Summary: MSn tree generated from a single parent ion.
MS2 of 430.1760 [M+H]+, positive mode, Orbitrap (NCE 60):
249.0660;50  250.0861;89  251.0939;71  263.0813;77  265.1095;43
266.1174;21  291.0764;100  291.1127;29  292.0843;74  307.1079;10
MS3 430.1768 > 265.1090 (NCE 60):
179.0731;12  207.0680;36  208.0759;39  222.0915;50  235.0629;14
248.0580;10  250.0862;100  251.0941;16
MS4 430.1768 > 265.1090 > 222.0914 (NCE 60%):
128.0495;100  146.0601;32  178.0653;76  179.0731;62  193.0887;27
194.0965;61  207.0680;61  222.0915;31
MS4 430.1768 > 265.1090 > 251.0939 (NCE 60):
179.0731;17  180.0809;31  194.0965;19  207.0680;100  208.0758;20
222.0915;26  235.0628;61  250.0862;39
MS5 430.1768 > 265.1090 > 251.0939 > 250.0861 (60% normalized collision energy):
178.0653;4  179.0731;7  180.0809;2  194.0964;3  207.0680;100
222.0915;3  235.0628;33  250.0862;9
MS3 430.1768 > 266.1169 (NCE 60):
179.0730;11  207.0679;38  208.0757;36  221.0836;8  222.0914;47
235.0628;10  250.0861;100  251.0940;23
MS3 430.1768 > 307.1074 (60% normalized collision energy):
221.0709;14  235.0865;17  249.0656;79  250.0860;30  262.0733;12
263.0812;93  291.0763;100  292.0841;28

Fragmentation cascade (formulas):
C25H24N3O4+ -(C8H9N2O2)-> C17H15NO2+ -(C2H3O)-> C15H12NO+
C25H24N3O4+ -(C8H9N2O2)-> C17H15NO2+ -(CH2)-> C16H13NO2+ -(H)-> C16H12NO2+
C25H24N3O4+ -(C8H8N2O2)-> C17H16NO2+
C25H24N3O4+ -(C7H9NO)-> C18H15N2O3+
Q: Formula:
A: C25H23N3O4
Q: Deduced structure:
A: COc1ccc(-c2cc(C(=O)NN=C(C)c3ccc(C)o3)c3ccccc3n2)c(OC)c1
